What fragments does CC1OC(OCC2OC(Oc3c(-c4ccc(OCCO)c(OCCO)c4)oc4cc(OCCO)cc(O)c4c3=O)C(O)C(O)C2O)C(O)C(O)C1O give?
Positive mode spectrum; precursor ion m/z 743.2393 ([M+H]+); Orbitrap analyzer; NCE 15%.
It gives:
Tall: [435.1287 [C21H23O10+]]
Medium: [71.0488 [C4H7O+]; 85.0280 [C4H5O2+]; 129.0542 [C6H9O3+]]
Short: [147.0646 [C6H11O4+]]
